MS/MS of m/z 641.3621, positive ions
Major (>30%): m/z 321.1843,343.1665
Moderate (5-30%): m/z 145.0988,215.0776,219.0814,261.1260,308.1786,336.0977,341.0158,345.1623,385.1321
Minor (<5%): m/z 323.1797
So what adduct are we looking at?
[2M+H]+
Exact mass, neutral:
320.1770
What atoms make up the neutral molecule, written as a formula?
C14H28N2O4S
Precursor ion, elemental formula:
C28H57N4O8S2+
Give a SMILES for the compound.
CNC(=O)C1CN(S(=O)(=O)CC(C(C)C)C(C)C)CCO1
Instrument:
Bruker timsTOF Pro 2
CE:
stepped 20/40/60 eV
Collision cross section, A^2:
237.5
